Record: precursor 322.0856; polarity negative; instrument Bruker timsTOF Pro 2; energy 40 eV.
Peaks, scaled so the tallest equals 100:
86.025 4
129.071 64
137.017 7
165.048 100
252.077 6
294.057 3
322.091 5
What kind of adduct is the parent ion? [M-H]-. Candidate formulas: C11H15F2N3O6 (0.0 ppm), C9H18ClN7O2S (-0.8 ppm), C16H18ClNO4 (+1.4 ppm), C10H18F4NO4P (+5.9 ppm); 64 CHNOPSFCl formulas within 10 ppm. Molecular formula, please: C16H18ClNO4. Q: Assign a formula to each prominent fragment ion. 165.048 C10H10Cl-, 137.017 C8H6Cl-, 129.071 C10H9-. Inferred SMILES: O=C(O)C1CN(C(=O)C2(c3ccc(Cl)cc3)CCC2)CCO1. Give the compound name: 4-[1-(4-chlorophenyl)cyclobutanecarbonyl]morpholine-2-carboxylic acid.
